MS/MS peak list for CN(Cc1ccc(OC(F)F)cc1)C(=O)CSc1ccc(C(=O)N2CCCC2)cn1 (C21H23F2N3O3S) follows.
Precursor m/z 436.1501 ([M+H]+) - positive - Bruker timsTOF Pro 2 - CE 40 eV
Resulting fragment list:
221.0749, 100 | 249.0696, 86 | 180.0119, 29 C8H6NO2S+ | 157.0465, 22 C8H7F2O+ | 107.0493, 10 C7H7O+ | 152.0171, 8 | 251.0673, 6 | 223.0717, 6
